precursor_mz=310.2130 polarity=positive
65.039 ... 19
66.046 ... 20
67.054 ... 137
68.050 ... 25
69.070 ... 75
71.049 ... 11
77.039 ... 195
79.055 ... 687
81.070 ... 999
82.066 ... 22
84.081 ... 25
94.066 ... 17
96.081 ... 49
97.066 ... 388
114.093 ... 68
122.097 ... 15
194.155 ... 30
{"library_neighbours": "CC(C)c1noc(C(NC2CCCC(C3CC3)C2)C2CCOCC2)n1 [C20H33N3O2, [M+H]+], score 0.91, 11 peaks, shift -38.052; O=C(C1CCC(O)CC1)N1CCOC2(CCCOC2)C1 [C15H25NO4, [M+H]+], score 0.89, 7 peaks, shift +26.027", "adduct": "[M+H]+", "neutral_mass": "309.2052", "formula": "C16H27N3O3", "fragments": "97.066 C6H9O+, 81.070 C6H9+, 79.055 C6H7+", "smiles": "COC1CCC(NC(c2nc(C)no2)C2CCOCC2)CC1", "instrument": "Bruker timsTOF Pro 2", "collision_energy": "60 eV", "ccs": "173.1"}
